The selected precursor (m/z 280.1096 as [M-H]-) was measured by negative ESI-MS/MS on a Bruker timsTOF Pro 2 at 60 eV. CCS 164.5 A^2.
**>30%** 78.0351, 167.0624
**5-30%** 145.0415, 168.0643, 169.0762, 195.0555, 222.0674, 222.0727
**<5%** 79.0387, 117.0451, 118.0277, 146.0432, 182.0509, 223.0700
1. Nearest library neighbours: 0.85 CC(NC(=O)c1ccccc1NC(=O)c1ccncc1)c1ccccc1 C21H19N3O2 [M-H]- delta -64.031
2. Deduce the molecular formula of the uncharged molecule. C16H15N3O2
3. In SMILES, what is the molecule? O=C(Nc1ccccc1C(=O)NC1CC1)c1ccncc1
